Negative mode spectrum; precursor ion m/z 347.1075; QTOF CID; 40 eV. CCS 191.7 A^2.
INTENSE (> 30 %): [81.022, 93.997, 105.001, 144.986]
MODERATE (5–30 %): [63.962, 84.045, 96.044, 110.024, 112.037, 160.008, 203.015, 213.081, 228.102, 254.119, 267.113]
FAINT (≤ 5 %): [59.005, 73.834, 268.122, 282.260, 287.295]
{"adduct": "[M-H]-", "formula": "C17H20N2O4S", "fragments": "105.001 C3H5O2S-; 93.997 CH4NO2S-; 81.022 C4H3NO-", "rdbe": "9", "smiles": "CNS(=O)(=O)c1ccc(C(=O)NC2CCCCc3ccccc32)o1", "name": "5-(methylsulfamoyl)-N-{6,7,8,9-tetrahydro-5H-benzo[7]annulen-5-yl}furan-2-carboxamide"}
